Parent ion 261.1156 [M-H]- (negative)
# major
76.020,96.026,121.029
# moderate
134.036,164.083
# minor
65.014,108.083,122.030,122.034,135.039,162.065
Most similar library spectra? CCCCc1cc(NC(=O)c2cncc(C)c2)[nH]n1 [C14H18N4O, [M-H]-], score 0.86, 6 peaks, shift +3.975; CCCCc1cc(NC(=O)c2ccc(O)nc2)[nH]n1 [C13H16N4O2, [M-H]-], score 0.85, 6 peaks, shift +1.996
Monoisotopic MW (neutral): 262.1230
From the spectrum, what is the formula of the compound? C13H15FN4O
State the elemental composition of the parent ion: C13H14FN4O-
From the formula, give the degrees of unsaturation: 8
Functional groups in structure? amide; pyridine; pyrazole; aryl fluoride
Write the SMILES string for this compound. n1[nH]c(NC(=O)c2cncc(F)c2)cc1CCCC
Instrument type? Bruker timsTOF Pro 2
Collision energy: 60 eV
CCS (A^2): 163.5
